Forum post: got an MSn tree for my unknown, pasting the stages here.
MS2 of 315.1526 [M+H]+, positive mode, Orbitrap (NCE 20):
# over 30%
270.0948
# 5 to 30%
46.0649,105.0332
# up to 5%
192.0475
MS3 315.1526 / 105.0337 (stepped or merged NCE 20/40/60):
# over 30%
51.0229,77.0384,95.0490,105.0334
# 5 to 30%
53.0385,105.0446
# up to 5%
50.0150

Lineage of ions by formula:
C18H23N2OS+, minus C11H18N2S gives C7H5O+
Question: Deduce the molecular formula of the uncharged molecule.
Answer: C18H22N2OS
Question: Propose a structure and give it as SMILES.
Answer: c1ccccc1C(=O)Nc1c(CN(C)C)sc2c1CCCC2
